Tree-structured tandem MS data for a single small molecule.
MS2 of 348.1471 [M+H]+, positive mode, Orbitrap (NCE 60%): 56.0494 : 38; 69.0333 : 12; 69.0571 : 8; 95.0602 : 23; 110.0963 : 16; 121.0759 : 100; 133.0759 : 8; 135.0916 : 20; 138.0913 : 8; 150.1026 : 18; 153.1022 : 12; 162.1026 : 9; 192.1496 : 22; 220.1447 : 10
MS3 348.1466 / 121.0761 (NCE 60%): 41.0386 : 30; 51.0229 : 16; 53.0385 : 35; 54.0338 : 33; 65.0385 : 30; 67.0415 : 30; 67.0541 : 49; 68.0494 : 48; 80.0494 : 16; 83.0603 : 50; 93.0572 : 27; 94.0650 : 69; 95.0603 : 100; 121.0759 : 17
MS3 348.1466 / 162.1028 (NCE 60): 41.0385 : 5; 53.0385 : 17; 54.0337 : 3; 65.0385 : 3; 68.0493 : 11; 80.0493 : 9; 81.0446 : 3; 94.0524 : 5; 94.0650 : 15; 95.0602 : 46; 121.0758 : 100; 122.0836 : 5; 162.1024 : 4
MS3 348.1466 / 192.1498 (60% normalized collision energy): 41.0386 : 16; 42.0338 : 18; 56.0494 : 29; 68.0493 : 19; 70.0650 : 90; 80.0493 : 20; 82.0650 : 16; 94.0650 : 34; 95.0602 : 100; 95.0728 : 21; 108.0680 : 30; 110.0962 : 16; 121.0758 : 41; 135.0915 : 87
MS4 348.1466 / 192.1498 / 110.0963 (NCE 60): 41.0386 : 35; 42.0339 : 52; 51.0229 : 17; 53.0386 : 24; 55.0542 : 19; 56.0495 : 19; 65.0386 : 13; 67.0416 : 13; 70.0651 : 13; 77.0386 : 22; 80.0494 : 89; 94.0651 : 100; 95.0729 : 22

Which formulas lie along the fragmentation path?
C18H23ClN3O2+, minus C11H14ClNO2 gives C7H9N2+
C18H23ClN3O2+, minus C9H11ClO2 gives C9H12N3+
C18H23ClN3O2+, minus C7H5ClO2 gives C11H18N3+, minus C4H6N2 gives C7H12N+
1. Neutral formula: C18H22ClN3O2
2. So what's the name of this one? 2-(4-chlorophenoxy)-2-methyl-1-{3-[(4-methyl-1H-pyrazol-1-yl)methyl]azetidin-1-yl}propan-1-one
3. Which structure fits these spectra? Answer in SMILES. Cc1cnn(CC2CN(C(=O)C(C)(C)Oc3ccc(Cl)cc3)C2)c1
